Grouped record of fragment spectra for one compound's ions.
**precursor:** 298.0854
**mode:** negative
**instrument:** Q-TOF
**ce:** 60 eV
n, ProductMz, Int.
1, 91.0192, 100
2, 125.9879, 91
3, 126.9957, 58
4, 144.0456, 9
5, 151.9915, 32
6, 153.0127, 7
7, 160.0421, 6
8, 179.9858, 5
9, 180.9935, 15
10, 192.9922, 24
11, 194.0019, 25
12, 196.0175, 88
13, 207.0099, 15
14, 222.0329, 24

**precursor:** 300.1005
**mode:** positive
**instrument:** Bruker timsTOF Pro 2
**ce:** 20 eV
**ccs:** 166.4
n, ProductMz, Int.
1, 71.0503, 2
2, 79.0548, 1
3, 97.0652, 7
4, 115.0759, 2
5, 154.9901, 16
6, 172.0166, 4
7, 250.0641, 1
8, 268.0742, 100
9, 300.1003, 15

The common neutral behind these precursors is 299.0927 from 298.0854 as [M-H]-; 299.0932 from 300.1005 as [M+H]+.
1. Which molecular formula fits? C14H18ClNO4
2. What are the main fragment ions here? from the [M+H]+ precursor, 268.0742 C13H15ClNO3+; 172.0166 C7H7ClNO2+; 154.9901 C7H4ClO2+; 97.0652 C6H9O+
3. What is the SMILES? COCC(NC(=O)c1ccc(Cl)c(O)c1)C1CCCO1
